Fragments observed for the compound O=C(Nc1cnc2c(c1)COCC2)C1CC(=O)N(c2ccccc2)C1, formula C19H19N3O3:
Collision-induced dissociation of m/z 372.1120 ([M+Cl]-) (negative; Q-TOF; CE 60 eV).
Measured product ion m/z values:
mz: [134.0619,157.0775,173.0713,173.0932,203.0820,231.0750,231.0798]
int: [0.32,0.11,0.62,0.08,1.00,0.07,0.19]
Ion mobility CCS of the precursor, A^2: 268.4
